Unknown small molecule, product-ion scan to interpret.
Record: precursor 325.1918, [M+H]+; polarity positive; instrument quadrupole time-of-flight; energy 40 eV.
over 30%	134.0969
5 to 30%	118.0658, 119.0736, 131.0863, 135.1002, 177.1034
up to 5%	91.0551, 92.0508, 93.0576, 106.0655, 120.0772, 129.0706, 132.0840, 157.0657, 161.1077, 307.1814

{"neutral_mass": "324.1838", "precursor_ion": "C20H25N2O2+", "fragments": "134.0969 C9H12N+, 119.0736 C8H9N+, 118.0658 C8H8N+", "diagnostic_ions": "91.0551 = benzyl/tropylium", "formula": "C20H24N2O2", "rdbe": "10", "groups": "amide, alcohol, benzene ring, pyridine", "smiles": "CC(CCc1ccncc1)NC(=O)C1(O)CCc2ccccc2C1"}
